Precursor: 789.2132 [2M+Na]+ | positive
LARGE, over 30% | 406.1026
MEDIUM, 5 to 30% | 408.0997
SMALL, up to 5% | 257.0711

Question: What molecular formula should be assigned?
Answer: C20H21N3OS2
Question: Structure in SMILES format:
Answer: O=C(CSCc1nc2ccccc2s1)N1CCN(c2ccccc2)CC1
Question: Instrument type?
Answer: Bruker timsTOF Pro 2
Question: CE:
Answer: 40 eV
Question: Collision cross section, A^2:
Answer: 280.8
